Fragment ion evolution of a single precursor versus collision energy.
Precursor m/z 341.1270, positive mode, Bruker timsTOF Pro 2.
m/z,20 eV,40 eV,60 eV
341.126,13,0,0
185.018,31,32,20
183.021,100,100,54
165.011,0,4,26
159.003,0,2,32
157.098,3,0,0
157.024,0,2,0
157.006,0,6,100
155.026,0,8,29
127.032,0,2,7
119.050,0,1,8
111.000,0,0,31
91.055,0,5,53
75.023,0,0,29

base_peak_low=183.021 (C9H8ClO2+); base_peak_high=157.006 (C7H6ClO2+)
Question: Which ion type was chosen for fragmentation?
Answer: [M+H]+
Question: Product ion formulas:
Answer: 183.021 C9H8ClO2+; 165.011 C9H6ClO+; 157.006 C7H6ClO2+; 155.026 C8H8ClO+; 111.000 C6H4Cl+; 91.055 C7H7+; 75.023 C6H3+
Question: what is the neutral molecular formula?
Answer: C16H21ClN2O4
Question: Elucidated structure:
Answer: NC(=O)CN(Cc1cc(Cl)c2c(c1)OCCO2)CC1CCCO1
